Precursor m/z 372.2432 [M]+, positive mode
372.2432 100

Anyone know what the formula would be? C25H30N3+. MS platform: Orbitrap ID-X. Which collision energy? NCE 20.
